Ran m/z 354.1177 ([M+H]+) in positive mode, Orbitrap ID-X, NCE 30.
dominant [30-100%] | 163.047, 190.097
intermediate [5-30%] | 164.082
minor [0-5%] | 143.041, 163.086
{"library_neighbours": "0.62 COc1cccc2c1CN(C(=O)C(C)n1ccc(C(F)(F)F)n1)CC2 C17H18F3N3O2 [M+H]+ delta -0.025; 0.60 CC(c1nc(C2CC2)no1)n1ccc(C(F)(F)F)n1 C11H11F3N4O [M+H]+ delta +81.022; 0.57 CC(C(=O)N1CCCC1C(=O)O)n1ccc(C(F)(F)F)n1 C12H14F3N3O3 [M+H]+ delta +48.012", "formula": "C15H14F3N5O2", "rdbe": "10", "smiles": "Cc1ccc(-c2noc(C(C)n3ccc(C(F)(F)F)n3)n2)c(=O)n1C"}
